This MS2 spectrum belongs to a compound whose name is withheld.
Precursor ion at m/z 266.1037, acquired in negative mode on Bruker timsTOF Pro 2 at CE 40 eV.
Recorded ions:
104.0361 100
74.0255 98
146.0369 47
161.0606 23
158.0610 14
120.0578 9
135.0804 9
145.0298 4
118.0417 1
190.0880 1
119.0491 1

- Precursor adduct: [M-H]-
- Precursor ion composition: C13H16NO5-
- Determine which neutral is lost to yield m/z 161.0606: C3H7NO3
- What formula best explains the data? C13H17NO5
- How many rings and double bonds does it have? 6
- Please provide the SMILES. COc1cc(CC(=O)NC(CO)C(=O)O)ccc1C
